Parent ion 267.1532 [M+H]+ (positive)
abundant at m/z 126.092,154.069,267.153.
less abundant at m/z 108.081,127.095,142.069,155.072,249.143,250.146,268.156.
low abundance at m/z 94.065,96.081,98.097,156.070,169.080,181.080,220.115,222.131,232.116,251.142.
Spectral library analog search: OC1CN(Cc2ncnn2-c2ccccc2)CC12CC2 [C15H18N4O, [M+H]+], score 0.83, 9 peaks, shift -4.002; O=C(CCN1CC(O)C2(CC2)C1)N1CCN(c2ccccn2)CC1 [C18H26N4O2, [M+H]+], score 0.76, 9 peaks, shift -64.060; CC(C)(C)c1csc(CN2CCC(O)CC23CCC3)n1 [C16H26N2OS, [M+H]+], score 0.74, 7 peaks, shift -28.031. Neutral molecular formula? C14H22N2OS. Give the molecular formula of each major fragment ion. 249.143 C14H21N2S+, 154.069 C8H12NS+, 142.069 C7H12NS+, 126.092 C7H12NO+, 108.081 C7H10N+. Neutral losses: H2O (water) to 249.143. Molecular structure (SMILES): CC(C)(C)c1csc(CN2CC(O)(C3CC3)C2)n1. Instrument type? Bruker timsTOF Pro 2. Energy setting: 20 eV. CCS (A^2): 166.6.
